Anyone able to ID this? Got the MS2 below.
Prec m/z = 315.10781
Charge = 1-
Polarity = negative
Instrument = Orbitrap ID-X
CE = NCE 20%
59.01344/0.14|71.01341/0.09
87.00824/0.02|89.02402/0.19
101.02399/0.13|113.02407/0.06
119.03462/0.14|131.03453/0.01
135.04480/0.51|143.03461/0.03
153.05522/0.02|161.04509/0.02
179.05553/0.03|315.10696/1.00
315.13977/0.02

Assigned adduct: [M-H]-. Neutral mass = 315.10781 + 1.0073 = 316.1151 Da.
26 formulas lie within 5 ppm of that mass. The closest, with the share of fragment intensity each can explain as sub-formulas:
C12H22F2O5S -1.6 ppm, 60%
C15H21FO4S +2.0 ppm, 96%
C14H20O8 -2.3 ppm, 100%
C9H17N8O3P -3.3 ppm, 87%
Top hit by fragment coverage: C14H20O8 [-2.3 ppm, RDBE 5]
Taking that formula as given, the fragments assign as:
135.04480 C8H7O2-, loss of a hexose (C6H12O6)
119.03462 C4H7O4-, loss of C10H12O4
113.02407 C5H5O3-, loss of C9H14O5; hexuronic-acid or hexose ring fragment
101.02399 C4H5O3-, loss of C10H14O5
89.02402 C3H5O3-, loss of C11H14O5
71.01341 C3H3O2-, loss of C11H16O6
59.01344 C2H3O2-, loss of C12H16O6; acetate or sugar cross-ring ion
Cleaved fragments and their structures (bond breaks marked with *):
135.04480 *CCc1ccc(O)c(O)c1
119.03462 *OC(CO)C(O)C(*)O
101.02399 *C(O)C(O)C(*)CO
71.01341 *C(O)C(*)CO
Which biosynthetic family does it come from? Shikimates and Phenylpropanoids / Phenylethanoids (C6-C2)
Detected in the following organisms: Sargentodoxa cuneata, Marchantia polymorpha, Aconitum napellus, Syringa reticulata, among others
These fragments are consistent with dopaol beta-D-glucoside, C14H20O8 (OCC1OC(OCCc2ccc(O)c(O)c2)C(O)C(O)C1O).
